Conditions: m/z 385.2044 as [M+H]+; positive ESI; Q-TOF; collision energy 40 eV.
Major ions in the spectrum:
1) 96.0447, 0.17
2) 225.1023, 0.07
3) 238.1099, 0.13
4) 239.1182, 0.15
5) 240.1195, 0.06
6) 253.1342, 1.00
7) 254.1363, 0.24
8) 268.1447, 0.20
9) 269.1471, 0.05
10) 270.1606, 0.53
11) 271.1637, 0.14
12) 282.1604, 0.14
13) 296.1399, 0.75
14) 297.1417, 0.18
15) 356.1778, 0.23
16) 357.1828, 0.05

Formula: C21H25FN4O2
Name: 2-[1-(3-fluoropyrrolidine-3-carbonyl)piperidin-4-yl]-4-(4-methoxyphenyl)pyrimidine
Smiles: COc1ccc(-c2ccnc(C3CCN(C(=O)C4(F)CCNC4)CC3)n2)cc1
